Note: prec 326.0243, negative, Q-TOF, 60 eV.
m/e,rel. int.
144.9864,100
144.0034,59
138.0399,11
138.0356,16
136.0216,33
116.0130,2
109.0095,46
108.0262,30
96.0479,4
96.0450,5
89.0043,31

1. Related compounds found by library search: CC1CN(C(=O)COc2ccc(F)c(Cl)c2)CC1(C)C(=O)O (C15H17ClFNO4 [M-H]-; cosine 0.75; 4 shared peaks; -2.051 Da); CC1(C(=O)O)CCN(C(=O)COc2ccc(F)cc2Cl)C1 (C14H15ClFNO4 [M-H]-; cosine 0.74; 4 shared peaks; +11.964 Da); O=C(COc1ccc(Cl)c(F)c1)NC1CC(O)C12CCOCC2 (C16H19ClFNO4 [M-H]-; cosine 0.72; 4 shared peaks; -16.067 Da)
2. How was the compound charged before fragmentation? [M-H]-
3. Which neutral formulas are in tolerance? C14H11ClFNO5 (+1.8 ppm), C7H13F3NO8P (-4.6 ppm), C16H10FN3S2 (+4.8 ppm), C9H11F2N3O6S (-6.4 ppm); 91 CHNOPSFCl formulas within 10 ppm
4. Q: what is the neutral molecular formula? C14H11ClFNO5
5. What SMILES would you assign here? c1cc(CNC(=O)COc2ccc(F)cc2Cl)oc1C(=O)O
